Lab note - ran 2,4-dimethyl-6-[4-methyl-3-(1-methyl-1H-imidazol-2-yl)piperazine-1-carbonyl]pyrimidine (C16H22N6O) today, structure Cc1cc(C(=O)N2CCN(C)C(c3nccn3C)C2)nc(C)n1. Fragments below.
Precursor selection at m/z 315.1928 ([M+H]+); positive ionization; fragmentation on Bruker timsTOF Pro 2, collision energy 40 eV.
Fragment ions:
83.060; 32 <C4H7N2+>,
97.077; 7 <C5H9N2+>,
98.084; 100 <C5H10N2+>,
107.060; 4 <C6H7N2+>,
176.083; 4 <C9H10N3O+>,
190.098; 6 <C10H12N3O+>,
215.129; 3 <C12H15N4+>,
233.140; 26 <C12H17N4O+>
CCS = 172.7
